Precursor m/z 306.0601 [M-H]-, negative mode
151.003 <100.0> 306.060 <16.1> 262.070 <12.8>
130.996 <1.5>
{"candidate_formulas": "C15H14FNO3S (-1.5 ppm), C11H16ClFN3O2P (+6.9 ppm), C12H18ClNO4S (+9.3 ppm); 60 CHNOPSFCl formulas within 10 ppm", "formula": "C15H14FNO3S", "fragments": "262.070 C14H13FNOS-; 151.003 C8H4FS-", "neutral_losses": "CO2 (carbon dioxide) to 262.070", "rdbe": "9", "smiles": "O=C(O)C1CCCN(C(=O)c2cc3cc(F)ccc3s2)C1", "instrument": "Bruker timsTOF Pro 2", "collision_energy": "20/40/60 eV combined", "ccs": "181.6"}
